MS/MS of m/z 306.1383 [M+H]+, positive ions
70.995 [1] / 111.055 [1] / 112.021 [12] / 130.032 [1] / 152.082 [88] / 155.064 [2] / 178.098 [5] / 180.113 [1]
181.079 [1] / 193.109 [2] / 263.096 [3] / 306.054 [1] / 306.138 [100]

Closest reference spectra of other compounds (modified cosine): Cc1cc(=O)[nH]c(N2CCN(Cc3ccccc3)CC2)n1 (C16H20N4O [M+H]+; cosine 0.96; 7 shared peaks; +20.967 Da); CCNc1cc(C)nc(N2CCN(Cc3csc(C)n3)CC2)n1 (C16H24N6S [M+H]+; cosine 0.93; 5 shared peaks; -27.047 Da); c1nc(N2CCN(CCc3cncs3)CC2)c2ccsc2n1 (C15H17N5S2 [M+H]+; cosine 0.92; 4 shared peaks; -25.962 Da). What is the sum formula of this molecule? C14H19N5OS. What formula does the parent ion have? C14H20N5OS+. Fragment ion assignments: 263.096 C12H15N4OS+; 178.098 C9H12N3O+; 152.082 C7H10N3O+; 112.021 C5H6NS+. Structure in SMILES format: COc1cc(N2CCN(Cc3csc(C)n3)CC2)ncn1. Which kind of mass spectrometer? Orbitrap ID-X. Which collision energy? NCE 20.
